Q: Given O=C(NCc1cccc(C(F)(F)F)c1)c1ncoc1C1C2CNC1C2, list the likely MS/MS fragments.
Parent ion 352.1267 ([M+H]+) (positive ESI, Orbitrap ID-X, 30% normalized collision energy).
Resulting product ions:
strong (>30%): 68.049 [C4H6N+] 152.082 159.042 [C8H6F3+] 177.066 [C9H9N2O2+]
medium (5-30%): 150.055 173.058 186.072 226.085 285.086 [C13H12F3N2O2+] 312.116 [C17H15FN3O2+] 352.129 [C17H17F3N3O2+]
